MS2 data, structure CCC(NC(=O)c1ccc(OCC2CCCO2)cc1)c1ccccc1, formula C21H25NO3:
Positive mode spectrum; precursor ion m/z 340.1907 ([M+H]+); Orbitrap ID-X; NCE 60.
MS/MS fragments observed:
43.018;5, 57.070;2, 67.054;3, 85.064;4, 91.054;100, 95.049;5, 119.085;3, 121.028;16, 138.054;8
